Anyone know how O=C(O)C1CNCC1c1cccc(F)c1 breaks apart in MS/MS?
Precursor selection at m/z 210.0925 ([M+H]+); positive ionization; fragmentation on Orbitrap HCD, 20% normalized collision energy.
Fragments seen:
major (30-100%): 192.0820 [C11H11FNO+]; 210.0926 [C11H13FNO2+]
moderate (5-30%): 147.0605 [C10H8F+]; 149.0761 [C10H10F+]; 163.0554 [C10H8FO+]
minor (0-5%): 174.0717 [C11H9FN+]; 175.0555 [C11H8FO+]
